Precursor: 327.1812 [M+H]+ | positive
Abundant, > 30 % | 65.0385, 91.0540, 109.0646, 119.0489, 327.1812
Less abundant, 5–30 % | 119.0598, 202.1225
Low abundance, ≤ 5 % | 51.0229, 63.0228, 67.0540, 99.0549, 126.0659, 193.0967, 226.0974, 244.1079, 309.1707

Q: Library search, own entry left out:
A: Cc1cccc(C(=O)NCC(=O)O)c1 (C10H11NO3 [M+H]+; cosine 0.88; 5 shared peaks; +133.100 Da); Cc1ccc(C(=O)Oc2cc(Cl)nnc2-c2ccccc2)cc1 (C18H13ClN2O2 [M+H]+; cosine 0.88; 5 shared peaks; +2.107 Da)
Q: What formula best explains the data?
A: C18H22N4O2
Q: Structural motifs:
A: amide; methoxy; benzene ring; piperidine; pyrimidine
Q: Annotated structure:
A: COc1cc(NC2CCN(C(=O)c3cccc(C)c3)CC2)ncn1
Q: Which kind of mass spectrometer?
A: Orbitrap ID-X, MSn scans merged into one pseudo-MS2
Q: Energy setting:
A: stepped or merged NCE 20/30/40/60
